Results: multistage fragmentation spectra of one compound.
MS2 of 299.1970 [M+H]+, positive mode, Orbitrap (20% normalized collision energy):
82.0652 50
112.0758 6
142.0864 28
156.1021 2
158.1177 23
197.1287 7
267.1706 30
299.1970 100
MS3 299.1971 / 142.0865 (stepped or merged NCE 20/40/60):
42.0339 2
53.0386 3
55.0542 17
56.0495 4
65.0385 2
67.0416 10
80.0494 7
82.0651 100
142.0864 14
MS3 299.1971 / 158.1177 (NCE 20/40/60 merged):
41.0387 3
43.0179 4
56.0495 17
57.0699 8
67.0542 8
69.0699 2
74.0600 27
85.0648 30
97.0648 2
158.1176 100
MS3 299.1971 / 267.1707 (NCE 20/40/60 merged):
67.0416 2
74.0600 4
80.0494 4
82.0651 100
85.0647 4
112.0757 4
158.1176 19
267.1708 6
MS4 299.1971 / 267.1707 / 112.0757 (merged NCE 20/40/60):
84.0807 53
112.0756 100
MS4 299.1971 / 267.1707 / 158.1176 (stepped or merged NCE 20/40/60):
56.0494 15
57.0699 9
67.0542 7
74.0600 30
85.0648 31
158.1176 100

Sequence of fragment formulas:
C15H27N2O4+, minus C8H15NO2 gives C7H12NO2+
C15H27N2O4+, minus C7H11NO2 gives C8H16NO2+
C15H27N2O4+, minus CH4O gives C14H23N2O3+, minus C8H13NO2 gives C6H10NO+
C15H27N2O4+, minus CH4O gives C14H23N2O3+, minus C6H7NO gives C8H16NO2+
FORMULA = C15H26N2O4
SMILES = C1(C2CN(C(=O)C3CCN(OC)CC3)CCO2)CCCO1
